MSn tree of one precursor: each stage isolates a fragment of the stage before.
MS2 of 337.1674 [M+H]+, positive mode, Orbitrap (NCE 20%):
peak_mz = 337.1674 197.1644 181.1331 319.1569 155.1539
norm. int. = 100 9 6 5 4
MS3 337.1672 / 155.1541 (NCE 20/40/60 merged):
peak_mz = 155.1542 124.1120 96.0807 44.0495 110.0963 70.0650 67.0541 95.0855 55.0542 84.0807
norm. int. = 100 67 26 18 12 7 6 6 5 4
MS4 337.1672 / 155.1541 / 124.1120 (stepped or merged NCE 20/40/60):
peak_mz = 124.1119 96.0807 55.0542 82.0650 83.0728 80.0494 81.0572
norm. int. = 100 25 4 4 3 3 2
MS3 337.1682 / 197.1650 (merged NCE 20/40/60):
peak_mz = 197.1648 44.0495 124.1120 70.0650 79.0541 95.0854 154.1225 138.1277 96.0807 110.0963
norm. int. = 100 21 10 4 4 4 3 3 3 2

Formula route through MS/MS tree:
C18H26ClN2O2+, minus C9H7ClO2 gives C9H19N2+, minus CH5N gives C8H14N+
C18H26ClN2O2+, minus C7H5ClO gives C11H21N2O+
Q: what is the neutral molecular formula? C18H25ClN2O2
Proposed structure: CN1CCCC1C1CCCN1C(=O)CC(O)c1ccc(Cl)cc1
